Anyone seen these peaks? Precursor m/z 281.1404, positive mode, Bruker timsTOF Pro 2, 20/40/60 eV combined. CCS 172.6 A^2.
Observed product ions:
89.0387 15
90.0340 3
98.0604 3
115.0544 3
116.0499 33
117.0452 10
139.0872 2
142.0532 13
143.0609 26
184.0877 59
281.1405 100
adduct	[M+H]+
formula	C16H16N4O
groups	benzene ring; pyrazole; pyrimidine
smiles	CCc1cc(Oc2ccc(-n3cccn3)cc2)nc(C)n1
